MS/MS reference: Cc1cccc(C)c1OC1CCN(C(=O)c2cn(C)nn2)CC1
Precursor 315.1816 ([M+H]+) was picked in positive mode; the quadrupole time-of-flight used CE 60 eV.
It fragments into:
84.045   100; 105.071   57; 77.040   42; 79.055   40; 103.055   33; 82.066   27; 110.036   18; 94.066   16; 80.050   14; 83.061   10; 82.030   10; 108.081   8; 106.066   7; 109.076   6; 81.058   6; 96.081   6
CCS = 176.9
